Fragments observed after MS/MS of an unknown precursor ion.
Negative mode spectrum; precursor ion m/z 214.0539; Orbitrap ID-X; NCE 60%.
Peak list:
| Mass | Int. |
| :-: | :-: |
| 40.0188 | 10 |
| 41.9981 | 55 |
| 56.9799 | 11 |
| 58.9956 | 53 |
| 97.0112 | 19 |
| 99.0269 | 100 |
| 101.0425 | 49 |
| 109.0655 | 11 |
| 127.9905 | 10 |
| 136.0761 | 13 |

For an [M-H]- ion, the uncharged species has mass 214.0539 + 1.0073 = 215.0612 Da.
Against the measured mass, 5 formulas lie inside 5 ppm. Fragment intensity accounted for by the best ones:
C7H15F2NS2 -1.0 ppm, 68%
C9H13NO3S -2.0 ppm, 97%
C10H6FN5 +2.1 ppm, 3%
C6H11F2NO5 +3.0 ppm, 20%
C7H7F2N5O -3.2 ppm, 20%
Note: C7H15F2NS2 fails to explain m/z 41.9981, but C9H13NO3S accounts for it as CNO-.
Fragment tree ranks C9H13NO3S first (-2.0 ppm, RDBE 4).
Observed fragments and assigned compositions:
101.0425 C5H9S-, loss of C4H3NO3
99.0269 C5H7S-, loss of C4H5NO3
97.0112 C5H5S-, loss of C4H7NO3
58.9956 C2H3S-, loss of C7H9NO3
41.9981 CNO-, loss of C8H12O2S; cyanate
The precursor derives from (8S)-10-OXO-6-THIA-9-AZASPIRO[4.5]DECANE-8-CARBOXYLIC ACID (C9H13NO3S), SMILES O=C(O)C1CSC2(CCCC2)C(=O)N1.
Note: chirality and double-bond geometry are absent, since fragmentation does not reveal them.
